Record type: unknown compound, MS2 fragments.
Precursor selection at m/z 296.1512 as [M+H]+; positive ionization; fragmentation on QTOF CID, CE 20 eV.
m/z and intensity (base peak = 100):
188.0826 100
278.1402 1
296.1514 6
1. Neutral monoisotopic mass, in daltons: 295.1433
2. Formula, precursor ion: C16H18N5O+
3. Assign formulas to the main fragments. 188.0826 C10H10N3O+
4. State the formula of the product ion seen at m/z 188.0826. C10H10N3O+
5. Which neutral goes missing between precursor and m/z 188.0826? C6H8N2
6. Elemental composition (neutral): C16H17N5O
7. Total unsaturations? 11
8. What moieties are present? amide; pyridine; pyrazole; pyrimidine
9. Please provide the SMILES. Cc1ccc(NC(=O)c2c(C)nn3c(C)cc(C)nc23)nc1
